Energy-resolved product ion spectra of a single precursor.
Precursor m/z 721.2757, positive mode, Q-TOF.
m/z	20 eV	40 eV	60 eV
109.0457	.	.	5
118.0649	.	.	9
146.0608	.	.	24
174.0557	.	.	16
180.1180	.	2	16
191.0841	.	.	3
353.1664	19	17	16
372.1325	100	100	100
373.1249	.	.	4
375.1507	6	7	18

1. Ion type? [2M+Na]+
2. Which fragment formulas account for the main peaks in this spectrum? 372.1325 C20H19N3NaO3+, 174.0557 C10H8NO2+, 146.0608 C9H8NO+
3. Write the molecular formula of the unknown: C20H19N3O3
4. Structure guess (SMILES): CC(C(=O)N(Cc1ccc2c(c1)OCO2)c1ccccc1)n1cccn1
